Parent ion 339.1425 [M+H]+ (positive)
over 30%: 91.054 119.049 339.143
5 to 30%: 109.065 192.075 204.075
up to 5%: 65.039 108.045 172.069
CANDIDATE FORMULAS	C16H17F3N4O (-0.7 ppm), C11H23FN6OS2 (-1.9 ppm), C15H24F2O4S (-3.3 ppm); 29 CHNOPSFCl formulas within 5 ppm
FORMULA	C16H17F3N4O
SMILES	C1(C(F)(F)F)CCn2c(CNC(=O)c3cccc(C)c3)nnc2C1
NAME	3-methyl-N-{[7-(trifluoromethyl)-5H,6H,7H,8H-[1,2,4]triazolo[4,3-a]pyridin-3-yl]methyl}benzamide
INSTRUMENT	Orbitrap ID-X
COLLISION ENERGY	merged NCE 20/45/60
